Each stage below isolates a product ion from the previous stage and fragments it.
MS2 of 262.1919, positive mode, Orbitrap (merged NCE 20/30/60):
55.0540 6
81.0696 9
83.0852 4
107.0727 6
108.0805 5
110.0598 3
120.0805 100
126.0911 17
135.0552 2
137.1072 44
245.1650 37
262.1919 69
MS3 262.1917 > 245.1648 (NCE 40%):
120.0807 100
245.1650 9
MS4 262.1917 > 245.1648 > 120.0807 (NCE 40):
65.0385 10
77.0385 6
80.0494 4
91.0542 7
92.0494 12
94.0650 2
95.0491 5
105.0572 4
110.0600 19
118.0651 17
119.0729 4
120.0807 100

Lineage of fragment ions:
C15H24N3O+ -(H3N)-> C15H21N2O+ -(C7H11NO)-> C8H10N+
ADDUCT	[M+H]+
FORMULA	C15H23N3O
SMILES	Cc1ccncc1CCNC(=O)C1CCC(N)CC1
